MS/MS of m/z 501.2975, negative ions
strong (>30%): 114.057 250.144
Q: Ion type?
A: [2M-H]-
Q: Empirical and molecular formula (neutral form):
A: C14H21NO3
Q: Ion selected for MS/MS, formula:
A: C28H41N2O6-
Q: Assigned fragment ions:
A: 250.144 C14H20NO3-, 114.057 C5H8NO2-
Q: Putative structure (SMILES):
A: CC1CCC(=CC(=O)N2CCC(C(=O)O)C2)CC1
Q: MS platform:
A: Bruker timsTOF Pro 2
Q: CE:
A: 40 eV
Q: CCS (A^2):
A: 229.0
